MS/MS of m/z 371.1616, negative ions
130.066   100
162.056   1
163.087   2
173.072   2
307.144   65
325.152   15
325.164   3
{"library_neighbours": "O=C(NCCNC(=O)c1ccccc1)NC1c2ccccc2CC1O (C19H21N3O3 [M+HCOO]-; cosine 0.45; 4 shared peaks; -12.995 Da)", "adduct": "[M+HCOO]-", "candidate_formulas": "C11H24ClFN6O2 (+0.2 ppm), C19H22N2O3 (+1.1 ppm), C10H27N6O2PS (-6.1 ppm), C11H23FN4O6 (+9.9 ppm); 41 CHNOPSFCl formulas within 10 ppm", "formula": "C19H22N2O3", "fragments": "307.144 C19H19N2O2-; 130.066 C9H8N-", "groups": "alcohol; methoxy; urea; benzene ring", "smiles": "COc1cccc(CCNC(=O)NC2c3ccccc3CC2O)c1", "instrument": "Bruker timsTOF Pro 2", "collision_energy": "20/40/60 eV combined", "ccs": "186.7"}
